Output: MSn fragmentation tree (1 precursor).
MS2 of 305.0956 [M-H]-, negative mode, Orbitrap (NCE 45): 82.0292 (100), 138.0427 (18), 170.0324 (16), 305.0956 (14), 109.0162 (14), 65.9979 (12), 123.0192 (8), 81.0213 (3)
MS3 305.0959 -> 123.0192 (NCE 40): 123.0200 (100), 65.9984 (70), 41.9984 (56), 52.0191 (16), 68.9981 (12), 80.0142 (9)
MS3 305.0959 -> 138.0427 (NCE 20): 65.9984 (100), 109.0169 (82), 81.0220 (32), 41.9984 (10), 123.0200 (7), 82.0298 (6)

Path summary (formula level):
C15H17N2O3S- -(C10H14OS)-> C5H3N2O2-
C15H17N2O3S- -(C9H11OS)-> C6H6N2O2-
{"formula": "C15H18N2O3S", "smiles": "Cc1oncc1C(=O)NCC1(c2cccs2)CCOCC1"}
